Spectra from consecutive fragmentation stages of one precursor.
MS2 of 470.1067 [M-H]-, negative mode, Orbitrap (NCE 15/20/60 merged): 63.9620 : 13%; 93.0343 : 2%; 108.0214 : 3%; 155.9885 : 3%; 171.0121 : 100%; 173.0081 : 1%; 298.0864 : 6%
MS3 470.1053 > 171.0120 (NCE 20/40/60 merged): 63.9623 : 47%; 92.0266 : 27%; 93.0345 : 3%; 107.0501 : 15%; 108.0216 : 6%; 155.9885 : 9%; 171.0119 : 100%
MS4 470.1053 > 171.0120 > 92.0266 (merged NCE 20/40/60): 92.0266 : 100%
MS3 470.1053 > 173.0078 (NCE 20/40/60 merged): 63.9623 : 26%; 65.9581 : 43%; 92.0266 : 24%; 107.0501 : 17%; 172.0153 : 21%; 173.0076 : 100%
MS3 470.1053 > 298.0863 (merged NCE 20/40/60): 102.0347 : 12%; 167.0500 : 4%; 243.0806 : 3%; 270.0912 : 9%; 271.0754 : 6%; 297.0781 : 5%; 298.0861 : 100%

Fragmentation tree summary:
C27H20NO5S- -(C20H13NO2)-> C7H7O3S- -(CH3O2S)-> C6H4O-
C27H20NO5S- -(C7H8O3S)-> C20H12NO2-
Write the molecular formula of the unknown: C27H21NO5S
Any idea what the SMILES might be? COc1ccc(S(=O)(=O)Nc2cc(-c3c(O)ccc4ccccc34)c(O)c3ccccc23)cc1
